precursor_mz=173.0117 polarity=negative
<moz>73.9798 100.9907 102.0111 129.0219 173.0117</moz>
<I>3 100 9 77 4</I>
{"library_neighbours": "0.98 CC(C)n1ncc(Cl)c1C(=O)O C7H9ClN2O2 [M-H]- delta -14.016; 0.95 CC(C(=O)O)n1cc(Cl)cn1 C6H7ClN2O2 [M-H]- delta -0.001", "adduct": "[M-H]-", "neutral_mass": "174.0196", "candidate_formulas": "C5H7N2O3P (-2.6 ppm), C6H7ClN2O2 (-3.6 ppm)", "formula": "C6H7ClN2O2", "neutral_losses": "CO2 (carbon dioxide) to 129.0219", "smiles": "CCn1ncc(Cl)c1C(=O)O", "instrument": "Orbitrap ID-X", "collision_energy": "NCE 15%"}
